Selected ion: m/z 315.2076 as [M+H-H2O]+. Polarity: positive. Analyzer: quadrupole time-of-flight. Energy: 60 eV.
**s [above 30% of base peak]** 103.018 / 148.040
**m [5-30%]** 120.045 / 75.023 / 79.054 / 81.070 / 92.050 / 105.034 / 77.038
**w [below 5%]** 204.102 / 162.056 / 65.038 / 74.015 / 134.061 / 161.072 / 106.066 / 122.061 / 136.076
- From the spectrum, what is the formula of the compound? C19H28N2O3
- Best-matching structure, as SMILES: CN(CC1(O)CCCC1)C(=O)c1ccc(C(=O)NC(C)(C)C)cc1
